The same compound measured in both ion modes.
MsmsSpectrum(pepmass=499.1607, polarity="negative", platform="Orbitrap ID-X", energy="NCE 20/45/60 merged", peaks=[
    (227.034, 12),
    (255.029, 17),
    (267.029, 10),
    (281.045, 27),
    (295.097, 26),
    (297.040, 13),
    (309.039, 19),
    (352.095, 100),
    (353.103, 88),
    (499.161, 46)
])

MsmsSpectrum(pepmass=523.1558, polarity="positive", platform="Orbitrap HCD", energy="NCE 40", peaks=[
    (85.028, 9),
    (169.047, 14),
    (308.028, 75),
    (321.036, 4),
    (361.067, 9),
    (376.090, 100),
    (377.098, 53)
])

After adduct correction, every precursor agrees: 500.1680 from 499.1607 as [M-H]-, 500.1666 from 523.1558 as [M+Na]+.
Q: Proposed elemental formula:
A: C26H28O10
Q: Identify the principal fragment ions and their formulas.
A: from the [M+Na]+ precursor, 377.098 C20H18NaO6+, 376.090 C20H17NaO6+, 308.028 C15H9NaO6+, 169.047 C6H10NaO4+, 85.028 C4H5O2+
Q: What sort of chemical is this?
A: Phenylpropanoids and polyketides / Flavonoids
Q: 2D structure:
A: CC(C)=CCc1c(O)cc(O)c2c(=O)c(OC3OC(C)C(O)C(O)C3O)c(-c3ccc(O)cc3)oc12
Q: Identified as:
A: Baohuoside II
